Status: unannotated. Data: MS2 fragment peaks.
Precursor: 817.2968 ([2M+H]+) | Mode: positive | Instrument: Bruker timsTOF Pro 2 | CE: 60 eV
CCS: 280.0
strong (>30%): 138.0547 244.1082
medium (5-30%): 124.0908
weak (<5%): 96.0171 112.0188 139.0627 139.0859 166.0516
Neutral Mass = 408.1434
Fragments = 244.1082 C13H14N3O2+; 138.0547 C7H8NO2+
Formula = C21H20N4O5
Rdbe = 14
Smiles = COc1cc(NC(=O)C(C)NC(=O)c2ccoc2)ccc1NC(=O)c1cccnc1
